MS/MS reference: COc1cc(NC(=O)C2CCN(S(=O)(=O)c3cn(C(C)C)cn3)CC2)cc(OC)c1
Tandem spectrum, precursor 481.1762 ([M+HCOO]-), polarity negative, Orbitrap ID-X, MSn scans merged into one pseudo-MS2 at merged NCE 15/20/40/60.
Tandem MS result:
77.9655 18
109.0772 14
137.0482 19
146.0030 67
152.0715 25
173.0387 17
188.0498 100
435.1707 14
